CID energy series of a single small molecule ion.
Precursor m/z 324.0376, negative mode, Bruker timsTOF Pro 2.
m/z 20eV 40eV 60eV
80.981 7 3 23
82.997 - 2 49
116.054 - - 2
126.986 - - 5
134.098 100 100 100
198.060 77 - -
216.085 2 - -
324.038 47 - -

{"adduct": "[M-H]-", "fragments": "198.060 C9H12NO2S-; 134.098 C9H12N-; 82.997 C4H3S-; 80.981 C4HS-", "formula": "C14H15NO4S2", "name": "5-{[2-(propan-2-yl)phenyl]sulfamoyl}thiophene-3-carboxylic acid", "smiles": "CC(C)c1ccccc1NS(=O)(=O)c1cc(C(=O)O)cs1"}
